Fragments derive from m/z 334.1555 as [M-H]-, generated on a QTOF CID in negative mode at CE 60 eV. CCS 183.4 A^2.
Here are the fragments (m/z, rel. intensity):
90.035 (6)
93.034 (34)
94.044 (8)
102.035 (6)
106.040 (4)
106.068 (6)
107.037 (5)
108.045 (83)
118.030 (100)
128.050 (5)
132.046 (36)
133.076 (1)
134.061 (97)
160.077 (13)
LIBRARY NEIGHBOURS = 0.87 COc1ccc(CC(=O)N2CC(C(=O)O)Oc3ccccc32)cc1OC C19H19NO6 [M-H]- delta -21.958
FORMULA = C20H21N3O2
FRAGMENTS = 134.061 C8H8NO-; 118.030 C7H4NO-; 108.045 C6H6NO-
RDBE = 12
SMILES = Cn1cc(C(=O)N2CCN(c3ccccc3O)CC2)c2ccccc21
